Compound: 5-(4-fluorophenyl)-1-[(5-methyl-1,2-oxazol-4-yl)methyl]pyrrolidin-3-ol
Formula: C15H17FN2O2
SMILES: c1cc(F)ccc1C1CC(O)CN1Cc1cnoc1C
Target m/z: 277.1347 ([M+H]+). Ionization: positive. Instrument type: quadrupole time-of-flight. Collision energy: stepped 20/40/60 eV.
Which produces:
moz = [164.088, 96.045, 147.061, 277.135, 182.098, 127.054, 146.053, 259.124]
i = [100, 85, 58, 49, 36, 28, 28, 19]
CCS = 161.8
